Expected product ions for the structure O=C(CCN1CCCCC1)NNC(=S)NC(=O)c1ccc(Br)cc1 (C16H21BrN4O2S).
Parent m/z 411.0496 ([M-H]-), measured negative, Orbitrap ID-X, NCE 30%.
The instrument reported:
{"data": {"222.9505": 100,"57.9750": [40, "CNS-"],"377.0620": 37,"180.1135": 21,"212.0855": [20, "C9H14N3OS-"],"212.9664": 10,"352.0663": 5,"194.9551": 3}}
